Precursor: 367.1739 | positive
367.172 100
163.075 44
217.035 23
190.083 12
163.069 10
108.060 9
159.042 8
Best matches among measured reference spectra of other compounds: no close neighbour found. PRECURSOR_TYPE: [M+Na]+. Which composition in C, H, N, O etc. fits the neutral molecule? C18H24N4O3. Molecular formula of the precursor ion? C18H24N4NaO3+. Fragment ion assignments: 163.075 C10H11O2+. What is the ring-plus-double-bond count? 9. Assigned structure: Cc1cc(C)cc(OCCC(=O)Nc2cnn(CC(=O)N(C)C)c2)c1. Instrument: Bruker timsTOF Pro 2. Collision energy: 40 eV. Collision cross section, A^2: 182.1.
